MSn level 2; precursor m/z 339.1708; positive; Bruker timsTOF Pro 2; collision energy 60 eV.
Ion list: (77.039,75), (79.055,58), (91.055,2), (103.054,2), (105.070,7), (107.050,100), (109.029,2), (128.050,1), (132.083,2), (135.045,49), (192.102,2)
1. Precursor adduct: [M+H]+
2. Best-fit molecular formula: C20H22N2O3
3. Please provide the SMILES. c1(C2CC2)occc1C(=O)N1CCCNC(=O)C1Cc1ccccc1
